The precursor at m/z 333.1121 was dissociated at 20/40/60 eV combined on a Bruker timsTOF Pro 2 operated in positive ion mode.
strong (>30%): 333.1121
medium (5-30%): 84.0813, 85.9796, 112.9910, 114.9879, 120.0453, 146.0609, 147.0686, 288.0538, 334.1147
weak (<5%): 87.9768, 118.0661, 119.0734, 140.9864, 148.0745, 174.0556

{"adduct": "[M+H]+", "fragments": "288.0538 C14H11ClN3O2+, 174.0556 C10H8NO2+, 146.0609 C9H8NO+, 140.9864 C5H2ClN2O+, 120.0453 C7H6NO+, 118.0661 C8H8N+, 112.9910 C4H2ClN2+, 84.0813 C5H10N+", "neutral_losses": "C2H7N (dimethylamine or ethylamine) to 288.0538", "formula": "C16H17ClN4O2", "rdbe": "10", "groups": "amide, tertiary amine, benzene ring, pyrimidine, aryl chloride", "name": "{[4-(5-chloropyrimidine-4-carbonyl)-3,4-dihydro-2H-1,4-benzoxazin-2-yl]methyl}dimethylamine", "smiles": "CN(C)CC1CN(C(=O)c2ncncc2Cl)c2ccccc2O1"}
